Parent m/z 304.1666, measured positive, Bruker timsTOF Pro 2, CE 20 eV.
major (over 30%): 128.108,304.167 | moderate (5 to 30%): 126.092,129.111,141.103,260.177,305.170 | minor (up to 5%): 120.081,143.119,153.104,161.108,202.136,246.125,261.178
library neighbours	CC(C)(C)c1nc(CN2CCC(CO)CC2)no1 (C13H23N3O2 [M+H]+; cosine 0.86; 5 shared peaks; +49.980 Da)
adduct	[M+H]+
formula	C16H21N3O3
fragments	260.177 C15H22N3O+; 161.108 C10H13N2+; 128.108 C7H14NO+; 126.092 C7H12NO+
smiles	Cc1ccccc1-c1noc(=O)n1CCN1CCOC(C)C1
name	4-[2-(2-methylmorpholin-4-yl)ethyl]-3-(2-methylphenyl)-4,5-dihydro-1,2,4-oxadiazol-5-one
